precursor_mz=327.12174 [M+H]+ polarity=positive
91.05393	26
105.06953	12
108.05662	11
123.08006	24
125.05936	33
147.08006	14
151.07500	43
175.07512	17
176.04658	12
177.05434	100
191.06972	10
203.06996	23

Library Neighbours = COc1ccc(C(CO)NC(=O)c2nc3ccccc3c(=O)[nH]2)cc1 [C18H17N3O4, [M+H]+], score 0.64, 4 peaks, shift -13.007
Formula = C19H18O5
Precursor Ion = C19H19O5+
Fragments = 177.05434 C10H9O3+, 151.07500 C9H11O2+, 125.05936 C7H9O2+, 123.08006 C8H11O+, 91.05393 C7H7+
Rdbe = 11
Groups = methoxy, benzene ring
Smiles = c1c(OCCOc2cccc(OC)c2)ccc2c(C)cc(=O)oc12
Instrument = Orbitrap ID-X
Collision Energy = NCE 45
